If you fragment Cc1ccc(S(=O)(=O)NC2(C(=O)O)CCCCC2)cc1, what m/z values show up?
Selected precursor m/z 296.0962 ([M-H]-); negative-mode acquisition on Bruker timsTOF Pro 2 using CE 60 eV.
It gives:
strong (>30%): 106.066 [C7H8N-] 78.973 [HNO2S-] 63.963 [O2S-] 170.028 [C7H8NO2S-] 79.981 [H2NO2S-]
medium (5-30%): 91.055 [C7H7-] 104.050 [C7H6N-] 155.018 [C7H7O2S-] 107.051 [C7H7O-] 77.966 [NO2S-]
CCS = 169.1
